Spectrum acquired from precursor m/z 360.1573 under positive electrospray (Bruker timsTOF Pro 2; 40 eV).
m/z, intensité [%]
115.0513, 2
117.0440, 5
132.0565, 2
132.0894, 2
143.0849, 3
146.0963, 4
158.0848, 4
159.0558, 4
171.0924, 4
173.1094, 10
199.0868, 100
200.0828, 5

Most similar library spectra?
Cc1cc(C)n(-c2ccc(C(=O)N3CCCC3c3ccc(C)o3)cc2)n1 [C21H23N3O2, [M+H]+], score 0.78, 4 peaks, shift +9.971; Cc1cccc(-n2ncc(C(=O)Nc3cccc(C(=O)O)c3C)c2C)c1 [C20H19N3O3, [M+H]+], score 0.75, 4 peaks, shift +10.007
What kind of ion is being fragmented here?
[M+H]+
Neutral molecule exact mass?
359.1495
Neutral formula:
C19H17N7O
Formula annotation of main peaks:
200.0828 C11H10N3O+; 199.0868 C12H11N2O+; 173.1094 C11H13N2+; 171.0924 C11H11N2+; 158.0848 C10H10N2+
What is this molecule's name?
3,5-dimethyl-1-phenyl-N-[3-(1H-1,2,3,4-tetrazol-5-yl)phenyl]-1H-pyrazole-4-carboxamide
Structure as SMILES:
c1cc(NC(=O)c2c(C)nn(-c3ccccc3)c2C)cc(-c2nnn[nH]2)c1
